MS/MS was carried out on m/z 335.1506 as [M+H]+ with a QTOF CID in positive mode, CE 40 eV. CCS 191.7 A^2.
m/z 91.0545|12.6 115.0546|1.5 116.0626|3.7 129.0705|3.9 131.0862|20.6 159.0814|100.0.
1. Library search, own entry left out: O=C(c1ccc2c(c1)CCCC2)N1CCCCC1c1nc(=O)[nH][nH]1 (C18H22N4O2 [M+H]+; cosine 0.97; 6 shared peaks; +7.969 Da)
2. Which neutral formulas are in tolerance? C13H23ClF4N2O (-0.5 ppm), C19H18N4O2 (+1.0 ppm), C14H21F3N4S (-1.7 ppm), C15H27Cl2F3 (-2.6 ppm), C8H21ClF2N8O2 (-3.2 ppm); 58 CHNOPSFCl formulas within 10 ppm
3. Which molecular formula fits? C19H18N4O2
4. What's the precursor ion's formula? C19H19N4O2+
5. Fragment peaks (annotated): 159.0814 C11H11O+, 131.0862 C10H11+, 91.0545 C7H7+
6. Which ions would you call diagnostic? 91.0545 = benzyl/tropylium
7. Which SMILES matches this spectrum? c1cc(C(=O)NCc2nc(-c3ccccn3)no2)cc2c1CCCC2
